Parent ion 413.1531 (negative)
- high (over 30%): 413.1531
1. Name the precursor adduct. [M-H]-
2. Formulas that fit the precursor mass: C19H30ClF3O2S (-0.8 ppm), C13H26N4O11 (+1.4 ppm), C15H28F5O5P (+2.2 ppm), C22H26N2O4S (-2.3 ppm), C19H36Cl2OS2 (+4.6 ppm); 80 CHNOPSFCl formulas within 5 ppm
3. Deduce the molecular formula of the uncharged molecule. C22H26N2O4S
4. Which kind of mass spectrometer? Orbitrap ID-X
5. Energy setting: merged NCE 20/45/60
